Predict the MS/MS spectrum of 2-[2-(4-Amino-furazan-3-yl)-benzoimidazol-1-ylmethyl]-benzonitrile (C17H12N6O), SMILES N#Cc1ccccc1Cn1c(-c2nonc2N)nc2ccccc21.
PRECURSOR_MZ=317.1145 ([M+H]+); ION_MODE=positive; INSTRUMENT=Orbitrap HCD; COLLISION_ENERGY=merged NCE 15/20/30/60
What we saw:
**0-5%** 160.0504
**5-30%** 89.0382	134.0597	158.0711	259.0979	275.0930
**30-100%** 116.0491	317.1143
